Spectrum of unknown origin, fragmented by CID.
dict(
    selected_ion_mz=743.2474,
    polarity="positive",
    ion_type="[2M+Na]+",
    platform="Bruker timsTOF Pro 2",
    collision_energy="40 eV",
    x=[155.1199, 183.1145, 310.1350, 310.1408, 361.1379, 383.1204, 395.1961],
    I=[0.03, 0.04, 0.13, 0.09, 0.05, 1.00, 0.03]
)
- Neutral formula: C16H19F3N2O4
- Which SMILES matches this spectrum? O=C(CN1CCCC1C(=O)O)NCc1cccc(OCC(F)(F)F)c1
